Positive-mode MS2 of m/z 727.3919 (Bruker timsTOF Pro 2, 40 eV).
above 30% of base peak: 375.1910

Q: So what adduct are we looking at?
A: [2M+Na]+
Q: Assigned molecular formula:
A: C19H24N6O
Q: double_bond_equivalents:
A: 11
